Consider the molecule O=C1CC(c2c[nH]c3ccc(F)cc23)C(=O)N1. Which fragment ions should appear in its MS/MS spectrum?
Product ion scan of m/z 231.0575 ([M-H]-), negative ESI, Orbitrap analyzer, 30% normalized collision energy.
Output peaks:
strong (>30%): 41.998 160.056 188.051 189.046 231.057
medium (5-30%): 134.041
